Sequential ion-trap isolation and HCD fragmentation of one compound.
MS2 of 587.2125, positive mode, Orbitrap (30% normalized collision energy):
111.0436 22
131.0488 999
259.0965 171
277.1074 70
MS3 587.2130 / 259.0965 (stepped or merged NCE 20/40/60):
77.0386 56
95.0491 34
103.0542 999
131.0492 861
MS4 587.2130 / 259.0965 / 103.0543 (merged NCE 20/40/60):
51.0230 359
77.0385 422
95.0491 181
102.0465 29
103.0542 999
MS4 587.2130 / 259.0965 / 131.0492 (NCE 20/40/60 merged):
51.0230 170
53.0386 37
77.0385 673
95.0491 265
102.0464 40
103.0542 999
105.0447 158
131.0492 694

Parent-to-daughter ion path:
C30H35O12+, minus C15H20O8 gives C15H15O4+, minus C7H8O4 gives C8H7+
C30H35O12+, minus C15H20O8 gives C15H15O4+, minus C6H8O3 gives C9H7O+
adduct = [M+H]+
formula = C30H34O12
smiles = CC1OC(OCC2OC(OC(=O)C=Cc3ccccc3)C(O)C(O)C2O)C(OC(=O)C=Cc2ccccc2)C(O)C1O
